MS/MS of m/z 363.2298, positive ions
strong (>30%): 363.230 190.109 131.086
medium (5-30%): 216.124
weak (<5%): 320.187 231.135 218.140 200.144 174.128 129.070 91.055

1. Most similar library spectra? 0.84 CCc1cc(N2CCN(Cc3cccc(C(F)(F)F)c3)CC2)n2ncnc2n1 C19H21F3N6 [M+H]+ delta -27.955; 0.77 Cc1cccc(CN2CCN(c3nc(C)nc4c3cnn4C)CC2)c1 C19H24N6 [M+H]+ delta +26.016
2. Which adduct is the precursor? [M+H]+
3. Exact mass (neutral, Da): 362.2219
4. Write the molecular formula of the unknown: C21H26N6
5. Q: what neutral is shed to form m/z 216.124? C10H13N
6. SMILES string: Cc1nc(N2CCN(Cc3ccccc3C3CC3)CC2)c2cnn(C)c2n1
7. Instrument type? Bruker timsTOF Pro 2
8. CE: 20 eV
9. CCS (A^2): 197.1
